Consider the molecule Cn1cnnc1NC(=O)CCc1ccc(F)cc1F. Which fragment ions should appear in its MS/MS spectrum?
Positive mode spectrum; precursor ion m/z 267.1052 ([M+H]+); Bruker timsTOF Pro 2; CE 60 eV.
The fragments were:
| m/z | rel. int. | ion |
|---|---|---|
| 99.067 | 100 | C3H7N4+ |
| 127.036 | 64 | C7H5F2+ |
| 101.039 | 35 | C8H5+ |
| 121.045 | 10 | C8H6F+ |
| 75.023 | 10 | C6H3+ |
| 101.020 | 10 |  |
| 107.030 | 6 |  |
| 141.051 | 5 | C8H7F2+ |
CCS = 153.1
